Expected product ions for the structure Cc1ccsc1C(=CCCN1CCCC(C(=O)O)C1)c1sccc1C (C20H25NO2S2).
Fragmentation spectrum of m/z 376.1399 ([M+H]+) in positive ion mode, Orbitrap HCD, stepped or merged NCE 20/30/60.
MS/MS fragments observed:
  97.010 / 69 [C5H5S+]
  111.026 / 771
  115.054 / 237
  123.026 / 180 [C7H7S+]
  125.042 / 220 [C7H9S+]
  134.018 / 126 [C8H6S+]
  135.026 / 50 [C8H7S+]
  137.042 / 54 [C8H9S+]
  142.086 / 102 [C7H12NO2+]
  149.042 / 576 [C9H9S+]
  151.057 / 74 [C9H11S+]
  166.086 / 57
  168.102 / 112
  198.049 / 74
  199.057 / 96
  213.073 / 69 [C14H13S+]
  214.081 / 59 [C14H14S+]
  247.061 / 1000 [C14H15S2+]
  278.121 / 342 [C15H20NO2S+]
  376.139 / 613 [C20H26NO2S2+]
